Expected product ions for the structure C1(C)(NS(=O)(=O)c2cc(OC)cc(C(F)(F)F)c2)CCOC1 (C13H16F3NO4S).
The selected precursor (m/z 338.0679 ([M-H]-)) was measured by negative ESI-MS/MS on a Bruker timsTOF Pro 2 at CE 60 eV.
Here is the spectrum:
147.030 ... 25 | 148.014 ... 85 | 160.014 ... 999 | 174.030 ... 40 | 175.035 ... 424 | 176.009 ... 35 | 187.037 ... 25 | 188.033 ... 38 | 199.025 ... 28 | 200.033 ... 37 | 214.049 ... 30 | 238.996 ... 48
